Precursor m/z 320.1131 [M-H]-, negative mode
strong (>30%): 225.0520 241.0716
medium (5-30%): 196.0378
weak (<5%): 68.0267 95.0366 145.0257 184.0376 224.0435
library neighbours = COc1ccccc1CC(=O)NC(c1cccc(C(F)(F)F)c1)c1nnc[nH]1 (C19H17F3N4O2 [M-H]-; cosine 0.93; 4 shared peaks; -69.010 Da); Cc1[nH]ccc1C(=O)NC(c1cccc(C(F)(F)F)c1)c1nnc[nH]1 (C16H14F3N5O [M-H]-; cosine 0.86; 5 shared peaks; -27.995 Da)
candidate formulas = C10H20FN7S2 (-0.6 ppm), C15H14F3N5 (+0.8 ppm), C8H21ClFN5O5 (-3.6 ppm), C12H18F3N5S (-9.7 ppm), C11H19N3O8 (+9.8 ppm); 48 CHNOPSFCl formulas within 10 ppm
formula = C15H14F3N5
precursor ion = C15H13F3N5-
fragments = 241.0716 C10H8F3N4-, 224.0435 C10H5F3N3-
groups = secondary amine, benzene ring, trifluoromethyl
smiles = FC(F)(F)c1cccc(C(NCc2cc[nH]c2)c2nnc[nH]2)c1
name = [(1H-pyrrol-3-yl)methyl][(4H-1,2,4-triazol-3-yl)[3-(trifluoromethyl)phenyl]methyl]amine
instrument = Bruker timsTOF Pro 2
collision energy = stepped 20/40/60 eV
ccs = 175.0
